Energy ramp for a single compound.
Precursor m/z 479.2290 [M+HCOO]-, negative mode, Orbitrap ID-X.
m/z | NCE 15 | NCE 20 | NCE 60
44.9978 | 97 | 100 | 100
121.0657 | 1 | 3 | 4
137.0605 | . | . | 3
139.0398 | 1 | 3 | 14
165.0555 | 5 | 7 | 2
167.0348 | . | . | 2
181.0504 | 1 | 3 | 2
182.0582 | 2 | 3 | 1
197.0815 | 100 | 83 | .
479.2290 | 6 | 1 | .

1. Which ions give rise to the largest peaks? 197.0815 C10H13O4-, 139.0398 C7H7O3-
2. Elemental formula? C24H34O7
3. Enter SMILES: COc1c(C)c(C(C)(O)C(O)C(C)=CC(C)=CC2(C)OC(C)C3(C)OC23)oc(=O)c1C
4. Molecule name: Verrucosidinol
5. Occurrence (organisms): Penicillium aurantiogriseum
